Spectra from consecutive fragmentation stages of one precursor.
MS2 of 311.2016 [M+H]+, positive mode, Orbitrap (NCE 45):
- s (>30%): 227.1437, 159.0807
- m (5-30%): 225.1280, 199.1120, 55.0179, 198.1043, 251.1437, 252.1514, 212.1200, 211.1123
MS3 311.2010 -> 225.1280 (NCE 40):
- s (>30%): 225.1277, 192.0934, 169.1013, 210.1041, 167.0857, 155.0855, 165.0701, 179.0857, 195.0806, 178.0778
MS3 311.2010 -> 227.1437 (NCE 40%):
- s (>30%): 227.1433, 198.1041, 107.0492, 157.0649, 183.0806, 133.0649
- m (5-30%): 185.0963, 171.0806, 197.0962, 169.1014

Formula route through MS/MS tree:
C21H27O2+ -(C5H10O)-> C16H17O+
C21H27O2+ -(C5H8O)-> C16H19O+
State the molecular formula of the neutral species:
C21H26O2
Title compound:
Altrenogest
Candidate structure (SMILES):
C=CCC1(O)CCC2C3CCC4=CC(=O)CCC4=C3C=CC21C
